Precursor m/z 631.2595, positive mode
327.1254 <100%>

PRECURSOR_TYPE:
[2M+Na]+
Give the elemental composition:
C15H20N4OS
Instrument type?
Bruker timsTOF Pro 2
Collision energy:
20 eV
CCS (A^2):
271.0
